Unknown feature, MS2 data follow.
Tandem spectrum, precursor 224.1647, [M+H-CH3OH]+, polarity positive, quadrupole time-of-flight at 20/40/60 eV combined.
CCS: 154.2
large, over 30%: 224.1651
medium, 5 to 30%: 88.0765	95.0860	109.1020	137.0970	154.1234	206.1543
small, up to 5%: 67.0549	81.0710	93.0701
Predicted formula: C14H25NO3. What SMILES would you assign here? COC(C)(CO)CNC(=O)CC1CC2CCC1C2.
